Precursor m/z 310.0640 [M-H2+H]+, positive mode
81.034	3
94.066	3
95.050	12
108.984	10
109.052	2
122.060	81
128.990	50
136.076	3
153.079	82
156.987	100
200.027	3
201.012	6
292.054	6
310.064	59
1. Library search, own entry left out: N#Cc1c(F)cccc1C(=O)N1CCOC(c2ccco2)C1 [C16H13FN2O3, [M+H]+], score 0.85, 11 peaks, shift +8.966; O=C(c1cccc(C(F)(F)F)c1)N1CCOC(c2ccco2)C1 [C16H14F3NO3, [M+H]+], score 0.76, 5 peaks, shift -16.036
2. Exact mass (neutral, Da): 311.0724
3. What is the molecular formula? C15H15ClFNO3
4. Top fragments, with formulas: 156.987 C7H3ClFO+, 153.079 C8H11NO2+, 122.060 C7H8NO+
5. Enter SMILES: Cc1ccc(CN(CCO)C(=O)c2cc(F)ccc2Cl)o1
6. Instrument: Bruker timsTOF Pro 2
7. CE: 20/40/60 eV combined
8. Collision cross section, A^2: 163.9
